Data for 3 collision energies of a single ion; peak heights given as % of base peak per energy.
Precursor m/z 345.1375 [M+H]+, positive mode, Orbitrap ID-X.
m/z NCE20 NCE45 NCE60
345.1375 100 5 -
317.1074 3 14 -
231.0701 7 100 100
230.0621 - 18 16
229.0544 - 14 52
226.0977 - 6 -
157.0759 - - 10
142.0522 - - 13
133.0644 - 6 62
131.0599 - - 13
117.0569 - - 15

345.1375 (C17H21N4O2S+) is most intense at low collision energy but is overtaken by 231.0701 (C11H11N4S+) at high collision energy.
Elemental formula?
C17H20N4O2S
Structure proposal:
CCOC(=O)C(CC)Sc1nnc(-c2c[nH]c3ccccc23)n1C
